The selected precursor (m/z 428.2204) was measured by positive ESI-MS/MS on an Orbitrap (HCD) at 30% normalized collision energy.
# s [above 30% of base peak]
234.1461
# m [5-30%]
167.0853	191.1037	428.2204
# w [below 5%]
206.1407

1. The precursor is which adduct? [M+H]+
2. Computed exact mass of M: 427.2121
3. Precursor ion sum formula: C24H26N7O+
4. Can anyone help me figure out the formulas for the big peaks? 234.1461 C10H16N7+, 191.1037 C8H11N6+, 167.0853 C13H11+
5. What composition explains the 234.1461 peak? C10H16N7+
6. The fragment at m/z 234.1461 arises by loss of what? C14H10O
7. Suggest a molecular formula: C24H25N7O
8. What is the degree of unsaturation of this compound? 16
9. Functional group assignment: amide, benzene ring, piperazine, pyrimidine
10. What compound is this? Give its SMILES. CCn1nnc2c(N3CCN(C(=O)Cc4ccc(-c5ccccc5)cc4)CC3)ncnc21
